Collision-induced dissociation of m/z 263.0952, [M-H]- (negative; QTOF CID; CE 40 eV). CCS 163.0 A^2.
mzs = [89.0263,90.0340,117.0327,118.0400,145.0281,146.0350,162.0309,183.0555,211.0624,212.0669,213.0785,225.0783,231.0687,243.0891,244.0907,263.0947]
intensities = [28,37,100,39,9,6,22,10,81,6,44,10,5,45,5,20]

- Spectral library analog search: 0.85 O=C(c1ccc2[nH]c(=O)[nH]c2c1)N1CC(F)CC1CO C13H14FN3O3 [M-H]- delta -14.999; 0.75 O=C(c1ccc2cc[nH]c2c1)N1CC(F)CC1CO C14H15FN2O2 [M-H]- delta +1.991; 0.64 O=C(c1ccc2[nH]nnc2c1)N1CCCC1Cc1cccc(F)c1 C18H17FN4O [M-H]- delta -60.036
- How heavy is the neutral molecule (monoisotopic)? 264.1023
- Suggest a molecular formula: C12H13FN4O2
- Which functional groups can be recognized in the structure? amide; alcohol; benzene ring; pyrrolidine
- SMILES: O=C(c1ccc2[nH]nnc2c1)N1CC(F)CC1CO
- Compound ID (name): [(2S,4S)-1-(1H-1,2,3-benzotriazole-5-carbonyl)-4-fluoropyrrolidin-2-yl]methanol
